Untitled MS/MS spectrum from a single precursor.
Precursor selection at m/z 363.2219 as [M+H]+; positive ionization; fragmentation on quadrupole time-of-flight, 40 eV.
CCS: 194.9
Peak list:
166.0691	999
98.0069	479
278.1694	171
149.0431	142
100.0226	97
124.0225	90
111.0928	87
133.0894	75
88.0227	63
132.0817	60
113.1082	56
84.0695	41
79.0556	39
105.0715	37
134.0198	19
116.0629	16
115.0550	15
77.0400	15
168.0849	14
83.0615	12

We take [M+H]+, so the intact neutral weighs 363.2219 - 1.0073 = 362.2146 Da.
Formula: C19H30N4OS, +1.6 ppm, RDBE 7 (one of 34 candidates at 10 ppm).
Fragments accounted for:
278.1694 C15H24N3S+, loss of C4H7NO
166.0691 C9H12NS+, loss of C10H19N3O
149.0431 C9H9S+, loss of C10H22N4O
124.0225 C6H6NS+, loss of C13H25N3O
113.1082 C6H13N2+, loss of C13H18N2OS
111.0928 C6H11N2+, loss of C13H20N2OS
100.0226 C4H6NS+, loss of C15H25N3O
98.0069 C4H4NS+, loss of C15H27N3O
84.0695 C4H8N2+, loss of C15H23N2OS
The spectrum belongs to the C19H30N4OS compound CC(C(=O)NC1CC1)N1CCN(Cc2cnc(C3CCCC3)s2)CC1.
